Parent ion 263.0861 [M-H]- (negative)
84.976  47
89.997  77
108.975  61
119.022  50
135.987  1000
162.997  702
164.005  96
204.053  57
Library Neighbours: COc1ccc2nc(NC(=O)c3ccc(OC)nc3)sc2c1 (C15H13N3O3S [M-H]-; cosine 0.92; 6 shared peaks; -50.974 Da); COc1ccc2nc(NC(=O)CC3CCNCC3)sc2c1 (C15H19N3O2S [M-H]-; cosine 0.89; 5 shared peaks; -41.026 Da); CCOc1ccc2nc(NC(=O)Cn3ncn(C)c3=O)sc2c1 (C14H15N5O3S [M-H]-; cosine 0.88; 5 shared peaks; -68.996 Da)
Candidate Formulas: C13H16N2O2S (+0.5 ppm), C13H13F5 (-1.4 ppm), C12H18ClFO3 (+2.0 ppm), C13H13FN2O3 (+8.9 ppm); 25 CHNOPSFCl formulas within 10 ppm
Formula: C13H16N2O2S
Smiles: COc1ccc2nc(NC(=O)CC(C)C)sc2c1
Instrument: Bruker timsTOF Pro 2
Collision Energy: 60 eV
Ccs: 164.8
